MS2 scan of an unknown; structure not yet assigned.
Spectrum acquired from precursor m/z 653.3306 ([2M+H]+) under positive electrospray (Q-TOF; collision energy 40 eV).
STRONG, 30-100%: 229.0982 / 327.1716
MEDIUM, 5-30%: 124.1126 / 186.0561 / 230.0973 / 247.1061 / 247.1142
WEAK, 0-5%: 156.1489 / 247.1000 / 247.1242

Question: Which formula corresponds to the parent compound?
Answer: C19H22N2O3
Question: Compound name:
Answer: 9-(2-methyl-5-phenyl-1,3-oxazole-4-carbonyl)-6-oxa-9-azaspiro[4.5]decane
Question: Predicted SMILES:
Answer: Cc1nc(C(=O)N2CCOC3(CCCC3)C2)c(-c2ccccc2)o1
